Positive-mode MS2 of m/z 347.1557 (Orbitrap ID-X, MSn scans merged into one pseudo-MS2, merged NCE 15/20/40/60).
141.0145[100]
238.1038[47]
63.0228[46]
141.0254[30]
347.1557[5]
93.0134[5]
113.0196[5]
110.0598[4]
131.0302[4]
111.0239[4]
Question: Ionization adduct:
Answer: [M+H]+
Question: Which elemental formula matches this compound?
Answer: C19H20F2N2O2
Question: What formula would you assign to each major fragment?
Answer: 238.1038 C13H14F2NO+; 141.0145 C7H3F2O+; 113.0196 C6H3F2+; 93.0134 C6H2F+; 63.0228 C5H3+
Question: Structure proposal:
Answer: c1ccc(F)c(C(=O)N2CCC(COc3ncccc3C)CC2)c1F
